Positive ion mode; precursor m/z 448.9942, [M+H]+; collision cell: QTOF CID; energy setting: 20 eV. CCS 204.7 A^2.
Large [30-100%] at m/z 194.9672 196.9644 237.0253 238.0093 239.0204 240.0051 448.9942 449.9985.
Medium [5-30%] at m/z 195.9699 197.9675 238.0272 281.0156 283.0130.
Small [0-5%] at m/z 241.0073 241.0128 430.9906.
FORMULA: C20H14Cl2N2O2S2
SMILES: O=C(NCCNC(=O)c1sc2ccccc2c1Cl)c1sc2ccccc2c1Cl
